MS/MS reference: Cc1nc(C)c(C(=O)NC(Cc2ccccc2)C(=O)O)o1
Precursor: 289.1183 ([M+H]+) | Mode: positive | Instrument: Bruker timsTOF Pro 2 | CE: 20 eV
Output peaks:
msms = {248.093: 36, 243.113: 100, 124.040: 52}
Ion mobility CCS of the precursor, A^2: 250.3
